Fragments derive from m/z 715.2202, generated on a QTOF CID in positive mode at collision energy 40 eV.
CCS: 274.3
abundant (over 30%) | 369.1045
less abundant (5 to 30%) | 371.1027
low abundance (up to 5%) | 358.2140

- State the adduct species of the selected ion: [2M+Na]+
- Give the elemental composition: C18H19FN2O2S
